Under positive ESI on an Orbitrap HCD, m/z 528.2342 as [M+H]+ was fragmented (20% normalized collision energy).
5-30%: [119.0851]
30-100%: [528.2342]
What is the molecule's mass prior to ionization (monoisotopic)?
527.2257
Give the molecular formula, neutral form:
C26H28F3N7O2
Which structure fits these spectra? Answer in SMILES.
COc1cc(N2CCN(C)CC2)ccc1Nc1ncc2c(n1)N(C)c1ccccc1C(=O)N2CC(F)(F)F
Can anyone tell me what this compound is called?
DCLK1-IN-1
